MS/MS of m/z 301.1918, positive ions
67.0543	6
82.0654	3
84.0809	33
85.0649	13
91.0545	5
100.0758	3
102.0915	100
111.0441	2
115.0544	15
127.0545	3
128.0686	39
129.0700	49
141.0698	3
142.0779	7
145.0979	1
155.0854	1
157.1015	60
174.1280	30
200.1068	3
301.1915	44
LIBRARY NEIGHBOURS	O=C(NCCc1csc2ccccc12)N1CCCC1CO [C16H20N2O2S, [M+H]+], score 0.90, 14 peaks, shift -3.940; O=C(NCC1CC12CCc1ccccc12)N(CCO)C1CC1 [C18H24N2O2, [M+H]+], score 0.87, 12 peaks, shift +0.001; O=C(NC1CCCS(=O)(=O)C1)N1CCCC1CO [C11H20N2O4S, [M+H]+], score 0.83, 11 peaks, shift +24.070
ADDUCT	[M+H]+
CANDIDATE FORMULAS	C18H24N2O2 (+2.5 ppm), C12H26F2N2O4 (-5.1 ppm), C13H22F2N6 (-9.6 ppm); 17 CHNOPSFCl formulas within 10 ppm
FORMULA	C18H24N2O2
SMILES	O=C(NCC1CC12CCc1ccccc12)N1CCCC1CO
INSTRUMENT	Bruker timsTOF Pro 2
COLLISION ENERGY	stepped 20/40/60 eV
CCS	165.8
